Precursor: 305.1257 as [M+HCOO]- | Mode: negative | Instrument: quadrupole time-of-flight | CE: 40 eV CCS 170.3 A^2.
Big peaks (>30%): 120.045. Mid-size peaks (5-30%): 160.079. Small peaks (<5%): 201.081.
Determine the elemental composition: C13H16N4O2
Identify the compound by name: N-{[1-(2-hydroxypropyl)-1H-1,2,3-triazol-4-yl]methyl}benzamide
Give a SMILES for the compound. CC(O)Cn1cc(CNC(=O)c2ccccc2)nn1
